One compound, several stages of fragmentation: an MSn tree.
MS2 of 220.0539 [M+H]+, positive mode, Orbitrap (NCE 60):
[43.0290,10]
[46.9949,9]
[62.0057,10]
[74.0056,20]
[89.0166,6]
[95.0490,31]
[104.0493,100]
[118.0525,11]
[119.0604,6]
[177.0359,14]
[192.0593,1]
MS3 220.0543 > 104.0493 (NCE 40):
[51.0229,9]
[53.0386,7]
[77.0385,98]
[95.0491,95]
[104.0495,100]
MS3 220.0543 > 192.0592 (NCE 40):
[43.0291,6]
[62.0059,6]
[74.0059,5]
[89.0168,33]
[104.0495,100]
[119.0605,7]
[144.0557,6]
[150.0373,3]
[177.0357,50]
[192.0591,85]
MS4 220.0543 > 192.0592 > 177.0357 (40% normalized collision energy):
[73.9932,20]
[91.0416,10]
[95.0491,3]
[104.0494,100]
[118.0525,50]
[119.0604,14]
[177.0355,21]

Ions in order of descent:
C10H10N3OS+ -(CO)-> C9H10N3S+ -(CH3)-> C8H7N3S+
Formula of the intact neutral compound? C10H9N3OS
Can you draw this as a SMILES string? CSc1nc(=O)c(-c2ccccc2)n[nH]1
